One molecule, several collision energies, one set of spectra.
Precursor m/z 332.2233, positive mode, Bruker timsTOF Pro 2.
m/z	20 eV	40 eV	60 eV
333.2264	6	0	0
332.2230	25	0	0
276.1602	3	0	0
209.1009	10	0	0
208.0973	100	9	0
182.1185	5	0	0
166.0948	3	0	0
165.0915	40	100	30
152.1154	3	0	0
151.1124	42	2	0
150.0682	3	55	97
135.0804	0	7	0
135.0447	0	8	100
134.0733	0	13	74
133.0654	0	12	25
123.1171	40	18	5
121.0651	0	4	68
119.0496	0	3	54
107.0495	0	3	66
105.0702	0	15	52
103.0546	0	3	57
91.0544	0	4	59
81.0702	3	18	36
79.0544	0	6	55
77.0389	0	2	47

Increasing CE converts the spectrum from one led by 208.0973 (C11H14NO3+) to one led by 135.0447 (C8H7O2+).
Q: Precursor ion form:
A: [M+H]+
Q: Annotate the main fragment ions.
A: 208.0973 C11H14NO3+; 165.0915 C10H13O2+; 151.1124 C10H15O+; 150.0682 C9H10O2+; 135.0447 C8H7O2+; 134.0733 C9H10O+; 133.0654 C9H9O+; 123.1171 C9H15+
Q: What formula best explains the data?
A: C20H29NO3
Q: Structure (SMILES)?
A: COc1ccc(CCNC(=O)C2C(C=C(C)C)C2(C)C)cc1OC
